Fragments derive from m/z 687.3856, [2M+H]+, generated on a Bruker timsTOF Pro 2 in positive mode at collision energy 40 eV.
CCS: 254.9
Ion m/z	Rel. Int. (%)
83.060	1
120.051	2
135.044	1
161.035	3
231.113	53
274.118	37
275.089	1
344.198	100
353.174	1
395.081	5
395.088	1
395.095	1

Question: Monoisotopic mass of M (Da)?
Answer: 343.1896
Question: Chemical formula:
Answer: C19H25N3O3
Question: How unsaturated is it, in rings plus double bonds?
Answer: 9
Question: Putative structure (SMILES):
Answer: CC(C)(C)Cn1c(=O)[nH]c2cccc(C(=O)N3CCC4(COC4)C3)c21
